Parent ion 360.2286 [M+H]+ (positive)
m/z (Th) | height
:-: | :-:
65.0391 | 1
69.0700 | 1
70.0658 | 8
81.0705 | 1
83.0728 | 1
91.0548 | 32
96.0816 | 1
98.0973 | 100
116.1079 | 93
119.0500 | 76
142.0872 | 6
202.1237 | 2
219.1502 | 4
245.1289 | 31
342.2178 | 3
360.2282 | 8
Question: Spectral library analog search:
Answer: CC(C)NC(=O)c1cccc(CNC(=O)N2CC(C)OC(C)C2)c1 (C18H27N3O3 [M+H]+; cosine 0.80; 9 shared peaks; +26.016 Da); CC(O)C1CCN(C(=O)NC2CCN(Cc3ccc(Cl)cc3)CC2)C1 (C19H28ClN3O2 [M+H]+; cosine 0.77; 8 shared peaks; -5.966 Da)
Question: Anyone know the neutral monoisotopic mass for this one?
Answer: 359.2209
Question: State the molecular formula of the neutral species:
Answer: C20H29N3O3
Question: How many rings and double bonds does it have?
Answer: 8
Question: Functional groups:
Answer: amide; alcohol; urea; benzene ring; piperidine
Question: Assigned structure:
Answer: O=C(NC1CCN(C(=O)c2ccc(C)cc2)CC1)N1CCCC(C)(O)C1
Question: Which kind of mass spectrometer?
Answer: Bruker timsTOF Pro 2
Question: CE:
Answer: 20/40/60 eV combined
Question: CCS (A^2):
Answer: 188.7
